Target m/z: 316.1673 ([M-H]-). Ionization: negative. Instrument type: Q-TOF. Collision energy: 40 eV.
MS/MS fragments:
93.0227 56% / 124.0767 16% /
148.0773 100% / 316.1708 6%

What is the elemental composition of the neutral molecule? C17H23N3O3
Putative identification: 2-cyclobutoxy-N-(2,2-dimethyl-6-oxopiperidin-3-yl)pyridine-4-carboxamide
Q: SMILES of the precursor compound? CC1(C)NC(=O)CCC1NC(=O)c1ccnc(OC2CCC2)c1
